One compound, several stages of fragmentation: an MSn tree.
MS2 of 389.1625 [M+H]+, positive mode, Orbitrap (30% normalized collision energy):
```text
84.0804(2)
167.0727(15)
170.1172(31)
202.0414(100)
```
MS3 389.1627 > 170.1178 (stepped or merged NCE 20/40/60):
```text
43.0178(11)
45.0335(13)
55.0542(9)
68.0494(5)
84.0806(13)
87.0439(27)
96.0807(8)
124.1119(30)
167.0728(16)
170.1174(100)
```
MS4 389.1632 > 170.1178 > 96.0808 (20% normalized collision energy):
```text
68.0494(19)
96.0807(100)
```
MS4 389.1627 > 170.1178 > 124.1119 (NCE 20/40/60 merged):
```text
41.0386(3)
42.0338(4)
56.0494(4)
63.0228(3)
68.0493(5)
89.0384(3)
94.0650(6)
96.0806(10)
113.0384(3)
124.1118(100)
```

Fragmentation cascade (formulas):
C21H26ClN2O3+ -(C12H10ClNO)-> C9H16NO2+ -(C3H6O2)-> C6H10N+
C21H26ClN2O3+ -(C12H10ClNO)-> C9H16NO2+ -(CH2O2)-> C8H14N+
- Determine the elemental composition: C21H25ClN2O3
- Structural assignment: C(CC(=O)O)CN1CCC(OC(c2ccc(Cl)cc2)c2ccccn2)CC1
- Name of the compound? Bepotastine
